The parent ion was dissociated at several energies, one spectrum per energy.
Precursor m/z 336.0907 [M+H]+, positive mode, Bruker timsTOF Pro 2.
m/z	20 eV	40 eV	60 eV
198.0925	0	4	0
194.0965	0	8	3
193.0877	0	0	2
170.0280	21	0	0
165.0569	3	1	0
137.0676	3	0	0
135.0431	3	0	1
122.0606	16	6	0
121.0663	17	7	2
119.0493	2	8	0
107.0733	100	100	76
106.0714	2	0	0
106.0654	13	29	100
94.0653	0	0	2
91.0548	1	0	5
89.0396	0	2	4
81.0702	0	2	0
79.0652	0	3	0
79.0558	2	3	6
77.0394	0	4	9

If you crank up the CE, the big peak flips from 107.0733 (C7H9N+) to 106.0654 (C7H8N+).
Peak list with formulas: 170.0280 C7H8NO2S+, 121.0663 C8H9O+, 107.0733 C7H9N+, 106.0654 C7H8N+. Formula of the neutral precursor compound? C16H17NO5S. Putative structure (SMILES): COc1ccc(CC(=O)O)cc1S(=O)(=O)Nc1cccc(C)c1.
